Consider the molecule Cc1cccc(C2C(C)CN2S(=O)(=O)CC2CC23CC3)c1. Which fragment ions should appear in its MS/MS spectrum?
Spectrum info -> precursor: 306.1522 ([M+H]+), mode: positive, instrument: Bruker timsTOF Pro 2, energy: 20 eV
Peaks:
79.0556:8[C6H7+] 81.0705:16[C6H9+] 96.0810:6 105.0705:23[C8H9+] 143.0850:8[C11H11+] 145.1023:100[C11H13+] 157.1022:15 160.1137:37[C11H14N+] 162.1285:19[C11H16N+] 185.1332:21 197.1335:4 213.1644:20 225.1640:23 242.1911:55 306.1545:14[C17H24NO2S+]
